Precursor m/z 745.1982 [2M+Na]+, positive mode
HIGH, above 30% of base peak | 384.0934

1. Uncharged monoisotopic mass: 361.1038
2. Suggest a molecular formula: C18H14F3N3O2
3. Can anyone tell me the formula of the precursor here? C36H28F6N6NaO4+
4. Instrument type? Bruker timsTOF Pro 2
5. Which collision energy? 40 eV
6. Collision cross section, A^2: 270.7
